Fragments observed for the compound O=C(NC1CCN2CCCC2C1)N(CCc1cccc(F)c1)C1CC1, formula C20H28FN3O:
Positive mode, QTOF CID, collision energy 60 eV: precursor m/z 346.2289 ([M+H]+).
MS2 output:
+++ 30-100%	103.055,123.061,124.113,167.118
++ 5-30%	70.066,77.039,96.081,122.097
Ion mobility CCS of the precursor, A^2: 177.4
